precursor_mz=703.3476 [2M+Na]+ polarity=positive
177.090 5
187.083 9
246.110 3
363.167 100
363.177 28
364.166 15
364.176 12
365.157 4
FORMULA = C20H24N2O3
PRECURSOR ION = C40H48N4NaO6+
GROUPS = amide; methoxy; benzene ring; pyridine
SMILES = C1(NC(=O)CCCc2ccccn2)CCOc2c(OC)cc(C)cc21
NAME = N-(8-methoxy-6-methyl-3,4-dihydro-2H-1-benzopyran-4-yl)-4-(pyridin-2-yl)butanamide
INSTRUMENT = Bruker timsTOF Pro 2
COLLISION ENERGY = 60 eV
CCS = 265.4
